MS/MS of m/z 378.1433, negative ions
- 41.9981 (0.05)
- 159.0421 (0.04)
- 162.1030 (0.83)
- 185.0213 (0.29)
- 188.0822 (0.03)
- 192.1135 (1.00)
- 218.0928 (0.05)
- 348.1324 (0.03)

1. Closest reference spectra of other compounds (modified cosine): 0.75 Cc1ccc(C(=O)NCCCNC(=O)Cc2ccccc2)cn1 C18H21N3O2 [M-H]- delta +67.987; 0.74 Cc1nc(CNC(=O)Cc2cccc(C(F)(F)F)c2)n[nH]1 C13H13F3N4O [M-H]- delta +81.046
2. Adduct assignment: [M-H]-
3. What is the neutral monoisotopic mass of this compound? 379.1508
4. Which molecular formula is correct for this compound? C19H20F3N3O2
5. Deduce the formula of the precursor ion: C19H19F3N3O2-
6. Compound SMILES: N1(C(=O)Cc2ccc(C(F)(F)F)cc2)CCc2[nH]cnc2C12CCOCC2
7. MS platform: Orbitrap ID-X
8. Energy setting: 30% (normalized)
